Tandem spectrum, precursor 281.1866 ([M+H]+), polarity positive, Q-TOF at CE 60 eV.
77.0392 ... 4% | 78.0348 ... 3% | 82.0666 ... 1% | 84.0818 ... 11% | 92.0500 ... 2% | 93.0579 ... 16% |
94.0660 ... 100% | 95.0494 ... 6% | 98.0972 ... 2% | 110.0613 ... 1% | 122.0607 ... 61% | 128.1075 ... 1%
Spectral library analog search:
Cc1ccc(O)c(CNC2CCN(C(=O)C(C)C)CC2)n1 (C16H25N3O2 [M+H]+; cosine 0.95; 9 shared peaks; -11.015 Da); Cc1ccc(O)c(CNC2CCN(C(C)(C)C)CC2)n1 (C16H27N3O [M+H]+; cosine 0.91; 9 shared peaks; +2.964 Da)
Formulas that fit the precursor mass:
C15H24N2O3 (+2.3 ppm), C9H25N6O2P (+5.9 ppm), C15H24F4 (-7.5 ppm), C15H27ClF2 (+8.5 ppm); 13 CHNOPSFCl formulas within 10 ppm
Chemical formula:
C15H24N2O3
Which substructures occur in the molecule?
methoxy, tertiary amine, pyridine, morpholine
Structure, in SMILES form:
COCC1CN(Cc2nc(C)ccc2O)CC(C)(C)O1
